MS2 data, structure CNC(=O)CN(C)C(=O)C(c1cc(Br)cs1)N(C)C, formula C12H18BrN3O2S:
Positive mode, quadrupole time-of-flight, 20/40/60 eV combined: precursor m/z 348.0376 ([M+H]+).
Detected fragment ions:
174.922 186 C5H4BrS+
203.948 577 C6H7BrNS+
215.948 90 C7H7BrNS+
217.964 419 C7H9BrNS+
274.986 999 C9H12BrN2OS+
302.980 405 C10H12BrN2O2S+
304.984 127
